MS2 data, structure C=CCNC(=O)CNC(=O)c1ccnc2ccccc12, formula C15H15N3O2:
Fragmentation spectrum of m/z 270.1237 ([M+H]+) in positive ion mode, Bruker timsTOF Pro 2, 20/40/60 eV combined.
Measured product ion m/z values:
(129.0582 100) <C9H7N+>; (185.0717 92) <C11H9N2O+>; (270.1241 22) <C15H16N3O2+>; (213.0667 10) <C12H9N2O2+>; (102.0469 4); (128.0502 3) <C9H6N+>
